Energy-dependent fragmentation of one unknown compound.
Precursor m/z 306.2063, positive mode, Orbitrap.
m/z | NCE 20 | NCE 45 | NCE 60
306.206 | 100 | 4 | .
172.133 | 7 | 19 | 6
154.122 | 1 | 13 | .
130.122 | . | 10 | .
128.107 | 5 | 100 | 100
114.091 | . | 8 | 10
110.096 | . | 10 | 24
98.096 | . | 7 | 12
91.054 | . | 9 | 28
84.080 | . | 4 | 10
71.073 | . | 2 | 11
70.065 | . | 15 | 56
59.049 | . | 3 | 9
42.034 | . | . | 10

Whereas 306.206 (C18H28NO3+) is the most intense fragment under gentle conditions, 128.107 (C7H14NO+) prevails under harsh ones.
ADDUCT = [M+H]+
FRAGMENTS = 172.133 C9H18NO2+; 154.122 C9H16NO+; 130.122 C7H16NO+; 128.107 C7H14NO+; 110.096 C7H12N+; 98.096 C6H12N+; 91.054 C7H7+; 84.080 C5H10N+
FORMULA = C18H27NO3
SMILES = C1(C)CN(CC(O)COc2ccccc2CC=C)CC(C)O1
